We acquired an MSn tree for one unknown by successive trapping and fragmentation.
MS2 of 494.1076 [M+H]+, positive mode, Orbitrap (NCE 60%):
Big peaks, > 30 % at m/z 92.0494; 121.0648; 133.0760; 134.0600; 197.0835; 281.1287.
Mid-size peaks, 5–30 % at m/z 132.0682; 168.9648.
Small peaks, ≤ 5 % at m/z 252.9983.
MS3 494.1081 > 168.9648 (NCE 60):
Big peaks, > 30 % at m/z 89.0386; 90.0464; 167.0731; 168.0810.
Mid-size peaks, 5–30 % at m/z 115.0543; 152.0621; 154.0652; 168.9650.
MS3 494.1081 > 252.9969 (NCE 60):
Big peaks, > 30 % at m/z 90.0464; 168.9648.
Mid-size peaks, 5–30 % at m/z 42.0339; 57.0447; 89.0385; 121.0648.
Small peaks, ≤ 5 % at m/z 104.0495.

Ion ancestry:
C25H25BrN3O3+ -(C18H19N3O3)-> C7H6Br+
C25H25BrN3O3+ -(C15H15NO2)-> C10H10BrN2O+
- Deduce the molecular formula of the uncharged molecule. C25H24BrN3O3
- SMILES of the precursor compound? COc1ccc(CC(=O)Nc2ccc(C(C)=NNC(=O)Cc3ccc(Br)cc3)cc2)cc1
